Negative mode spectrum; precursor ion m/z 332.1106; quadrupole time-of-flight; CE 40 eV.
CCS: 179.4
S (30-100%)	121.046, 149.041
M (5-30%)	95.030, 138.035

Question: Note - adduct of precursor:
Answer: [M-H]-
Question: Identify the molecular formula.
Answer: C18H17F2NO3
Question: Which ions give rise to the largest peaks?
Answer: 149.041 C9H6FO-, 121.046 C8H6F-, 95.030 C6H4F-
Question: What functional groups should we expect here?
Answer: ester; amide; methoxy; benzene ring; aryl fluoride
Question: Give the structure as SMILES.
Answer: N(CC(Cc1ccc(F)cc1)C(=O)OC)C(=O)c1ccc(F)cc1
